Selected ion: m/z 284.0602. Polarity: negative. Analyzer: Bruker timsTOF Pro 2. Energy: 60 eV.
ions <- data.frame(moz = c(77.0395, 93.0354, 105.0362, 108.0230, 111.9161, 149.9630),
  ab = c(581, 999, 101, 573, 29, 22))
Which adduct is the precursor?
[M-H]-
Monoisotopic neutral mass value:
285.0671
Candidate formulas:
C8H11F4N5S (+1.2 ppm), C12H15NO5S (+1.3 ppm), C13H17ClNO2P (-3.7 ppm), C7H16ClN5O3S (+4.3 ppm), C11H16N3O2PS (-9.1 ppm); 36 CHNOPSFCl formulas within 10 ppm
Neutral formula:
C12H15NO5S
Annotated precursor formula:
C12H14NO5S-
SMILES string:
C=CCN(CC(=O)O)S(=O)(=O)c1ccccc1OC
Give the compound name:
2-[N-(prop-2-en-1-yl)-2-methoxybenzenesulfonamido]acetic acid
